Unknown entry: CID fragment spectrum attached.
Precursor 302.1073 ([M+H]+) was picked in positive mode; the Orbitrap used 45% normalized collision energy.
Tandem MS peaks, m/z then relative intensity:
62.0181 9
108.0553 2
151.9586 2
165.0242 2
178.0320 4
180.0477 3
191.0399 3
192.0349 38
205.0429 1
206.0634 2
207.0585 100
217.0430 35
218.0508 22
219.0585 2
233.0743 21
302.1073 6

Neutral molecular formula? C14H15N5OS
Assigned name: 4-methoxy-7-methyl-2-[3-(2H-1,2,3-triazol-2-yl)azetidin-1-yl]-1,3-benzothiazole
Structure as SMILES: COc1ccc(C)c2sc(N3CC(n4nccn4)C3)nc12
